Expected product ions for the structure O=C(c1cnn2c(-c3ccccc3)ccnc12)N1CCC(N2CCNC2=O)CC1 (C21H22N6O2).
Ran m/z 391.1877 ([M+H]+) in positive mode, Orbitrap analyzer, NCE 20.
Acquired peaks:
391.187	187	C21H23N6O2+
240.077	999
222.067	146	C13H8N3O+
196.108	106	C9H14N3O2+
